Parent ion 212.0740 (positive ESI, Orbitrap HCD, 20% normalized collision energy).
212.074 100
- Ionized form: [M+H]+
- Formula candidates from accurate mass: C10H13NO2S (+0.1 ppm), C8H7F2N5 (-1.1 ppm), C5H14ClN5S (+4.2 ppm)
- What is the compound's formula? C10H13NO2S
